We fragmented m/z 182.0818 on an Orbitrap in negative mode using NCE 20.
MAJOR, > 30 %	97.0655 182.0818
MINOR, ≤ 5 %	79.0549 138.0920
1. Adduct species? [M-H]-
2. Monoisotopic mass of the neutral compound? 183.0895
3. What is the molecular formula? C9H13NO3
4. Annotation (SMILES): Cc1noc(C)c1C(C)(C)C(=O)O
5. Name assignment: 2-(dimethyl-1,2-oxazol-4-yl)-2-methylpropanoic acid
